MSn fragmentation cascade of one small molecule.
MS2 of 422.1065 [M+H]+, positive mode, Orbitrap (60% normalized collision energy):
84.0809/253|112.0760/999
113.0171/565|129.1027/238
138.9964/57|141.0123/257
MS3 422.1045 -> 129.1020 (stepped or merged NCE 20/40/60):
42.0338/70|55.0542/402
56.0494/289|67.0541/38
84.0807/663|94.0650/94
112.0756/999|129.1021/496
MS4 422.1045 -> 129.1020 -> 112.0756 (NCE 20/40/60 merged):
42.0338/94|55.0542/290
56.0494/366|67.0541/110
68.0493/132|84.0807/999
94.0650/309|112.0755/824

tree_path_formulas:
C18H21ClN5O3S+ -(C12H8ClN3O2S)-> C6H13N2O+ -(H3N)-> C6H10NO+
Formula: C18H20ClN5O3S
Smiles: s1cc(CC(=O)N2CCC(C(N)=O)CC2)nc1NC(=O)Nc1ccc(Cl)cc1
Name: 1-[2-(2-{[(4-CHLOROPHENYL)CARBAMOYL]AMINO}-1,3-THIAZOL-4-YL)ACETYL]PIPERIDINE-4-CARBOXAMIDE
